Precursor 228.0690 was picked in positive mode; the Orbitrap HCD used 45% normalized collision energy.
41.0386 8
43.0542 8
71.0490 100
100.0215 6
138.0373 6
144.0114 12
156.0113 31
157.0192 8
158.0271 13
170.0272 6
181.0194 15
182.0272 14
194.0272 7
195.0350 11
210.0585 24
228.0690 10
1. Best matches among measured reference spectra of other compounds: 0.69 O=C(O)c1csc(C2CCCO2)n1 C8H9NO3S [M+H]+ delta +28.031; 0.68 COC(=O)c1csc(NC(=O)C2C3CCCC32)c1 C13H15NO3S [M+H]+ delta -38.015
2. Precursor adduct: [M+H]+
3. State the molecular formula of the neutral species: C10H13NO3S
4. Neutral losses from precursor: H2O (water) to 210.0585
5. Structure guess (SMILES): Cc1nc(C2CCCOC2)sc1C(=O)O
6. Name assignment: 4-methyl-2-(oxan-3-yl)-1,3-thiazole-5-carboxylic acid
